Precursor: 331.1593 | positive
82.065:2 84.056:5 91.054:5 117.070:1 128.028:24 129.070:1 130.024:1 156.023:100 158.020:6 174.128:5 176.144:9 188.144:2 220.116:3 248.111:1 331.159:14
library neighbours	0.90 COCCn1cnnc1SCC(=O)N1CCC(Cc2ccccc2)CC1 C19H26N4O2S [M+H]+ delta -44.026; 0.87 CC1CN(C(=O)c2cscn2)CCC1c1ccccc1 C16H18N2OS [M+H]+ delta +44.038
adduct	[M+H]+
formula	C17H22N4OS
fragments	176.144 C12H18N+; 156.023 C5H6N3OS+; 128.028 C4H6N3S+; 91.054 C7H7+; 84.056 C3H6N3+
smiles	Cn1cnnc1SCC(=O)N1CCC(Cc2ccccc2)CC1
instrument	Bruker timsTOF Pro 2
collision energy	stepped 20/40/60 eV
ccs	183.7
